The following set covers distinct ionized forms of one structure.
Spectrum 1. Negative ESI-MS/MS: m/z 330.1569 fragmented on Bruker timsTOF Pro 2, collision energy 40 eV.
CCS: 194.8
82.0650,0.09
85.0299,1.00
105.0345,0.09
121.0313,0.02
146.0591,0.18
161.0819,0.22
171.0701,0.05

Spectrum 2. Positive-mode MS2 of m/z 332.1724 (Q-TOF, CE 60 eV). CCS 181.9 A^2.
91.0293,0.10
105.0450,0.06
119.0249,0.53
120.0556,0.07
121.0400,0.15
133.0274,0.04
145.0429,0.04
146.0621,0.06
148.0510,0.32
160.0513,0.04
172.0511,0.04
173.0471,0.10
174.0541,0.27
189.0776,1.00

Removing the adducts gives 331.1642 from 330.1569 as [M-H]-; 331.1651 from 332.1724 as [M+H]+.
1. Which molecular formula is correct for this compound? C16H21N5O3
2. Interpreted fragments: from the [M+H]+ precursor, 173.0471 C8H5N4O+, 172.0511 C9H6N3O+, 160.0513 C8H6N3O+, 121.0400 C6H5N2O+
3. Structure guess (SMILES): Cc1nn(C)c2ncc(NC(=O)N3CCOC4(CCOC4)C3)cc12
4. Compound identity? N-{1,3-dimethyl-1H-pyrazolo[3,4-b]pyridin-5-yl}-2,6-dioxa-9-azaspiro[4.5]decane-9-carboxamide
